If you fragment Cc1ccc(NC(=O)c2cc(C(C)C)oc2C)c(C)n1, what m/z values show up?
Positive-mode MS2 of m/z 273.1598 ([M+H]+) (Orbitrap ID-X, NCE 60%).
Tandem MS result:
mass=149.0706;height=100 <C8H9N2O+>
mass=43.0177;height=54
mass=123.0914;height=47 <C7H11N2+>
mass=151.0751;height=30 <C9H11O2+>
mass=121.0757;height=24 <C7H9N2+>
mass=124.0753;height=18 <C7H10NO+>
mass=81.0695;height=12 <C6H9+>
mass=96.0804;height=8
mass=97.0072;height=8
mass=79.0539;height=7 <C6H7+>
